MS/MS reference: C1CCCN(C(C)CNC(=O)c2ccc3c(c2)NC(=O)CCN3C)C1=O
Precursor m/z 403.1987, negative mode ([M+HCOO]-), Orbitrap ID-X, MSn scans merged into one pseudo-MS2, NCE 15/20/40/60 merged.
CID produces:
above 30% of base peak | 44.9977
5-30% | 98.0609, 175.0874, 258.1243, 315.1463, 357.1932
below 5% | 133.0404, 216.0773, 357.1611
